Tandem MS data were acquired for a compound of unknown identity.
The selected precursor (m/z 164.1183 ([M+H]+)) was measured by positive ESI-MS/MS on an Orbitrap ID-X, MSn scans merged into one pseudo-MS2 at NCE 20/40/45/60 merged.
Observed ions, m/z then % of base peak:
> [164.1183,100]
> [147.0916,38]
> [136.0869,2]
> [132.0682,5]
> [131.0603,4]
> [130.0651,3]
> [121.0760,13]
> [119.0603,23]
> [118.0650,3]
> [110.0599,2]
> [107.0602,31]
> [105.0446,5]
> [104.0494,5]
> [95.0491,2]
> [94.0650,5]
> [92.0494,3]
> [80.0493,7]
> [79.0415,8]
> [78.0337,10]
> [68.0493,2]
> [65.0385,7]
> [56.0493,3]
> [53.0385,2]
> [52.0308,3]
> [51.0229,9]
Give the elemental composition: C9H13N3. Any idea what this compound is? 1-(pyridin-3-yl)pyrrolidin-3-amine. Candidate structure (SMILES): c1cncc(N2CCC(N)C2)c1.
